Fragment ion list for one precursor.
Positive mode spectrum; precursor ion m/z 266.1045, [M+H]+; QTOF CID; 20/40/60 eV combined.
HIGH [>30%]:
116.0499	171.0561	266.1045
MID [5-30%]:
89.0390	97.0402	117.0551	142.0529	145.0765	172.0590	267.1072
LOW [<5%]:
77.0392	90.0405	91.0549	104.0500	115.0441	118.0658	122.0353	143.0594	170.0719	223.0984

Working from [M+H]+: M = 266.1045 - 1.0073 = 265.0972 Da.
10 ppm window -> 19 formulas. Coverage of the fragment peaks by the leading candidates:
C11H12FN5O2 -1.1 ppm, 85%
C12H16N3O2P -3.0 ppm, 85%
C14H11N5O +3.3 ppm, 86%
Fragment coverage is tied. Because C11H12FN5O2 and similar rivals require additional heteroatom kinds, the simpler C14H11N5O is chosen (+3.3 ppm; RDBE 12).
Reading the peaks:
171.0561 C10H7N2O+, loss of C4H5N3
145.0765 C9H9N2+, loss of C5H3N3O
142.0529 C9H6N2+, loss of C5H6N3O
97.0402 C4H5N2O+, loss of C10H7N3
77.0392 C6H5+, loss of C8H7N5O; phenyl
For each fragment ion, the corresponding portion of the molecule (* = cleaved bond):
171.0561 *C(=O)c1ccn(-c2ccccc2)n1
145.0765 *c1ccn(-c2ccccc2)n1
142.0529 *c1ccn(-c2ccccc2)n1
97.0402 *C(=O)c1ccn(*)n1
Conclusion: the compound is O=C(Nc1cnccn1)c1ccn(-c2ccccc2)n1, formula C14H11N5O.
